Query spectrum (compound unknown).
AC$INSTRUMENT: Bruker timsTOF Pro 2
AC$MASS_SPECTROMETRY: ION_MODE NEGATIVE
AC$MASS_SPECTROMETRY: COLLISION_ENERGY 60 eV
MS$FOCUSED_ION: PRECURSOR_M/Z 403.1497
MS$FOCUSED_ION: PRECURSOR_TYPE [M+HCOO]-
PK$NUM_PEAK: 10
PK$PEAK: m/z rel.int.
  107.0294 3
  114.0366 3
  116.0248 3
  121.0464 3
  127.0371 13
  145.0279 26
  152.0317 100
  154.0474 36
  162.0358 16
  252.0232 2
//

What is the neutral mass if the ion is [M+HCOO]-? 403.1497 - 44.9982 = 358.1515 Da.
Entry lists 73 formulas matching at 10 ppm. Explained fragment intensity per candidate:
C17H21F3N2O3 +3.0 ppm, 99%
C15H18N8O3 +3.7 ppm, 99%
C15H18F4N6 -3.9 ppm, 99%
Tie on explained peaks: C17H21F3N2O3 vs C15H18N8O3. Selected C17H21F3N2O3 at +3.0 ppm, RDBE 7.
Which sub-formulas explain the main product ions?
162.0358 C9H5FNO-, loss of C9H17F2NO4
154.0474 C8H6F2N-, loss of C10H16FNO5
152.0317 C8H4F2N-, loss of C10H18FNO5
145.0279 C7H4F3-, loss of C11H18N2O5
121.0464 C8H6F-, loss of C10H16F2N2O5
The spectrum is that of 2-(3-methoxy-2-oxoazepan-1-yl)-N-[2-(2,3,4-trifluorophenyl)ethyl]acetamide, C17H21F3N2O3, SMILES COC1CCCCN(CC(=O)NCCc2ccc(F)c(F)c2F)C1=O.
